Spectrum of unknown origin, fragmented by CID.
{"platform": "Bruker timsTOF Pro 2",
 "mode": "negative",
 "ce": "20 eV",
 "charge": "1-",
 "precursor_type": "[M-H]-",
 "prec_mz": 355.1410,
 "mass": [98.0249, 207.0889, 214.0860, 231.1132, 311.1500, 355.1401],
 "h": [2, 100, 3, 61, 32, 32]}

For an [M-H]- ion, the uncharged species has mass 355.1410 + 1.0073 = 356.1483 Da.
Exam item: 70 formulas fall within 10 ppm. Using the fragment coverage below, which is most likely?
C18H20N4O4 -0.5 ppm, 100%
C13H21ClN8O2 +1.9 ppm, 100%
C12H21N8O3P +2.4 ppm, 100%
C11H20N10O2S -2.4 ppm, 100%
Coverage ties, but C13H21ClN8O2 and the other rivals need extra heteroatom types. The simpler C18H20N4O4 is right (-0.5 ppm; RDBE 11).
Working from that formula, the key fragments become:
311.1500 C17H19N4O2-, loss of carbon dioxide (CO2)
231.1132 C13H15N2O2-, loss of C5H4N2O2
214.0860 C13H12NO2-, loss of C5H7N3O2
207.0889 C9H11N4O2-, loss of C9H8O2
The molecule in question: 2-(3-{1-[(4-methylphenyl)methyl]-5-oxopyrrolidine-3-amido}-1H-pyrazol-1-yl)acetic acid (C18H20N4O4), SMILES c1cc(NC(=O)C2CC(=O)N(Cc3ccc(C)cc3)C2)nn1CC(=O)O.
